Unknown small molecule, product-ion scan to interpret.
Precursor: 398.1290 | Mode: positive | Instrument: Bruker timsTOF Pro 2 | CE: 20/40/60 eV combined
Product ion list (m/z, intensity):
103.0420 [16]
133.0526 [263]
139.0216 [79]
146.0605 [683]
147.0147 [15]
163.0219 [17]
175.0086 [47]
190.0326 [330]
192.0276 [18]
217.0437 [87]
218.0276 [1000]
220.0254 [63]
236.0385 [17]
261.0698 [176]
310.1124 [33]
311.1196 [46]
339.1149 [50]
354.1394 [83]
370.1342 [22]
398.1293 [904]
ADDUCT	[M+H]+
FORMULA	C19H19N5O3S
SMILES	COc1ccc(-c2nc(C(=O)N3CCN(c4cnn(C)c4)C(=O)C3)cs2)cc1
NAME	4-[2-(4-methoxyphenyl)-1,3-thiazole-4-carbonyl]-1-(1-methyl-1H-pyrazol-4-yl)piperazin-2-one
